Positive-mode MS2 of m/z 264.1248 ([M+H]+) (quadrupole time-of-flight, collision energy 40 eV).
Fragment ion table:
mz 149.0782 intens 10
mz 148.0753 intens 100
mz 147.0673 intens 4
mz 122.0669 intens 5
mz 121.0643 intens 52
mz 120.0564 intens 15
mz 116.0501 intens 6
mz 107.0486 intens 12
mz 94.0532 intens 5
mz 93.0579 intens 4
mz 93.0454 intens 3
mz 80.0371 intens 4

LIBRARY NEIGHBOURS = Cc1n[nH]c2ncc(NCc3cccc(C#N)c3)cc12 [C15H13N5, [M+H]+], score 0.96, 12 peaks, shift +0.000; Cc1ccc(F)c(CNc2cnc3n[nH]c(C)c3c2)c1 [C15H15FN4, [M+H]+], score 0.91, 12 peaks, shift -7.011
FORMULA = C15H13N5
SMILES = Cc1n[nH]c2ncc(NCc3ccc(C#N)cc3)cc12
NAME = 4-[({3-methyl-1H-pyrazolo[3,4-b]pyridin-5-yl}amino)methyl]benzonitrile
